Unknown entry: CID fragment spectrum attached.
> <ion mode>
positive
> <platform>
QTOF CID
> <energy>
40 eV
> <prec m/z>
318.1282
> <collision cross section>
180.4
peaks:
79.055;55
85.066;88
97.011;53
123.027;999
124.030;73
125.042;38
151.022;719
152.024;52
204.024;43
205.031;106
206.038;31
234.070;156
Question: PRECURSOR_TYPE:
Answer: [M+H]+
Question: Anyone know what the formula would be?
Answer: C16H19N3O2S
Question: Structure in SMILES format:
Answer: O=C(Nc1cnn(CC2CCCO2)c1)c1sccc1C1CC1
